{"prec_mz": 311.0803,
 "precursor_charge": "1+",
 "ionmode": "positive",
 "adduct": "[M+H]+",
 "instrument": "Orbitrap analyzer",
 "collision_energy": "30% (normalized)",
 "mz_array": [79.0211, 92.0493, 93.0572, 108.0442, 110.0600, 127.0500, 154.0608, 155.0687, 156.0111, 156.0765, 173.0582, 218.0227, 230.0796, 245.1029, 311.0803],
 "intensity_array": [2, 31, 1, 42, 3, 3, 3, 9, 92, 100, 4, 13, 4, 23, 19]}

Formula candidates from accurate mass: C10H16FN2O6P (+0.1 ppm), C12H14N4O4S (-1.8 ppm), C13H15FN4S2 (+2.6 ppm); 33 CHNOPSFCl formulas within 5 ppm. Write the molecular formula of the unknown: C12H14N4O4S. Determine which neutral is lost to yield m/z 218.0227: C6H7N. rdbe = 8. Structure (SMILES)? COc1cc(NS(=O)(=O)c2ccc(N)cc2)nc(OC)n1. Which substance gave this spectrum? sulfadimethoxine.
